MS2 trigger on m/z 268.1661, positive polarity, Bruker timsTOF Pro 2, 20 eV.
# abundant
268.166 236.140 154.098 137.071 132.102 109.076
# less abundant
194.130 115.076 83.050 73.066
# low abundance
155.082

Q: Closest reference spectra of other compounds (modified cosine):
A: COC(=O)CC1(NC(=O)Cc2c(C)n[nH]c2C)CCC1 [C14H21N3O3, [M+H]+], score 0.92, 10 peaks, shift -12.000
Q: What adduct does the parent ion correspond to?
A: [M+H]+
Q: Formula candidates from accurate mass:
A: C13H21N3O3 (+2.0 ppm), C10H22FN3O4 (-2.3 ppm), C8H22ClN7O (+5.2 ppm), C7H22N7O2P (+5.9 ppm); 10 CHNOPSFCl formulas within 10 ppm
Q: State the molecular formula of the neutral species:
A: C13H21N3O3
Q: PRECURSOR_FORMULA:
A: C13H22N3O3+
Q: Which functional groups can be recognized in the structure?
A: ester, amide, methoxy, pyrazole
Q: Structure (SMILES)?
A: COC(=O)CC(C)(C)NC(=O)Cc1c(C)n[nH]c1C
Q: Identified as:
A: methyl 3-[2-(3,5-dimethyl-1H-pyrazol-4-yl)acetamido]-3-methylbutanoate
